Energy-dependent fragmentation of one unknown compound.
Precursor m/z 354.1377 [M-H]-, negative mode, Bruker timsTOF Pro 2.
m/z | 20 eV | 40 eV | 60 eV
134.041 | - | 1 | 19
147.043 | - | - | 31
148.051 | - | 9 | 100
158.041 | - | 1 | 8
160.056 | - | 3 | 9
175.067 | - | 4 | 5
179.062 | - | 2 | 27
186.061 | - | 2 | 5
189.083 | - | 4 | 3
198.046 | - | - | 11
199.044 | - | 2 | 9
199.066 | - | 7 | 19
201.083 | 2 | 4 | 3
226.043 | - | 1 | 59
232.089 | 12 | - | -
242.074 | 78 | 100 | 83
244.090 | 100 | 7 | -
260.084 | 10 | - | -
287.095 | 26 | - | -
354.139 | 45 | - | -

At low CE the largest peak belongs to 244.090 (C13H11FN3O-); by high CE, 148.051 (C7H6N3O-) is largest.
formula	C18H18FN5O2
smiles	Cc1nn(-c2ccc(F)cc2)c(C)c1C(=O)NCc1nc(C2CC2)no1
